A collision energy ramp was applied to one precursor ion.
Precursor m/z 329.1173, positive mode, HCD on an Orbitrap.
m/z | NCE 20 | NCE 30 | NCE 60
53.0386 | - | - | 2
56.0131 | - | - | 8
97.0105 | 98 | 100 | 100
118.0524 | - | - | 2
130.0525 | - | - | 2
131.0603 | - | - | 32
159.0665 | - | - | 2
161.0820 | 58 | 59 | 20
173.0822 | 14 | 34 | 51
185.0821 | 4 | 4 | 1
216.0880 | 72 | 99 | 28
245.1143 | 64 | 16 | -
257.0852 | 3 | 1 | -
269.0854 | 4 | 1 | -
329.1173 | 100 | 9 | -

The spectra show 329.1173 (C15H17N6OS+) as the strongest signal at low energy, with 97.0105 (C5H5S+) taking its place at high energy.
{"adduct": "[M+H]+", "formula": "C15H16N6OS", "smiles": "Cn1nc(-c2cnccn2)cc1CNC(=O)NCc1cccs1"}
